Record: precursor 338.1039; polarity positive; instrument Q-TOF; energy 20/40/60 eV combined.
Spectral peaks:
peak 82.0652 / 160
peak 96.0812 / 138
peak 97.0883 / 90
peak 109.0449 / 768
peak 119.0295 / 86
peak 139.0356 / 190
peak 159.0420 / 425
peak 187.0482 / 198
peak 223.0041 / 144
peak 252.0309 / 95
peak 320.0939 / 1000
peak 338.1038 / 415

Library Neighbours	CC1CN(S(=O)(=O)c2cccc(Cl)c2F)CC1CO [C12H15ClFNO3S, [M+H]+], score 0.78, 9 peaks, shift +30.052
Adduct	[M+H]+
Neutral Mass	337.0959
Candidate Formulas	C17H20FNOS2 (-1.2 ppm), C14H18F3NO3S (+2.0 ppm), C14H15F4NO4 (+8.6 ppm), C17H15N5OS (-9.2 ppm); 78 CHNOPSFCl formulas within 10 ppm
Formula	C14H18F3NO3S
Neutral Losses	H2O (water) to 320.0939
Rdbe	5
Smiles	CC1CN(S(=O)(=O)c2ccc(CC(F)(F)F)cc2)CCC1O
